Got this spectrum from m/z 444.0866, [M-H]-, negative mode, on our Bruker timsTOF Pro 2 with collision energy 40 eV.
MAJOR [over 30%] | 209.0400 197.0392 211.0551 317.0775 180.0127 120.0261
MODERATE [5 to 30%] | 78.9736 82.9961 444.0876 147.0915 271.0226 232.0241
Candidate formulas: C21H20FN3O3S2 (+1.9 ppm), C15H23Cl2F2N5O2S (+4.8 ppm), C15H25FNO9PS (-7.4 ppm), C20H19ClF3NO5 (+7.8 ppm), C19H17F5N3O2P (-8.9 ppm); 293 CHNOPSFCl formulas within 10 ppm. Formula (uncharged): C21H20FN3O3S2. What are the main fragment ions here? 317.0775 C16H14FN2O2S-, 232.0241 C12H7FNOS-, 197.0392 C8H9N2O2S-, 180.0127 C8H6NO2S-, 147.0915 C9H11N2-, 120.0261 C7H3FN-, 82.9961 C4H3S-, 78.9736 HNO2S-. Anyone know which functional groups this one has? amide, aniline nitrogen, sulfonamide, benzene ring, thiophene, aryl fluoride. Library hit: N-[(4-fluorophenyl)(thiophen-2-yl)methyl]-2-(5-sulfamoyl-2,3-dihydro-1H-indol-1-yl)acetamide. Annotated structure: NS(=O)(=O)c1ccc2c(c1)CCN2CC(=O)NC(c1ccc(F)cc1)c1cccs1.
